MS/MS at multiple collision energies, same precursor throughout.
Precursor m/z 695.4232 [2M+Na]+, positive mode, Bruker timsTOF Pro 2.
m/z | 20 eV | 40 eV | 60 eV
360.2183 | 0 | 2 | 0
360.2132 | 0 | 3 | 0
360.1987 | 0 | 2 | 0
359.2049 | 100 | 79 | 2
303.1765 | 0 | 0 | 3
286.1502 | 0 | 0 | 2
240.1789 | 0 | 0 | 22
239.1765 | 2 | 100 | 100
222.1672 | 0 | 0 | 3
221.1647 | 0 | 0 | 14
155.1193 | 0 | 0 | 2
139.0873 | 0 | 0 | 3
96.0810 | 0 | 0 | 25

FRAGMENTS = 359.2049 C17H28N4NaO3+; 221.1647 C13H21N2O+; 96.0810 C6H10N+
FORMULA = C17H28N4O3
NAME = N-{1-[(5-ethyl-1,2,4-oxadiazol-3-yl)methyl]piperidin-3-yl}-2-(1-hydroxycyclopentyl)acetamide
SMILES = CCc1nc(CN2CCCC(NC(=O)CC3(O)CCCC3)C2)no1
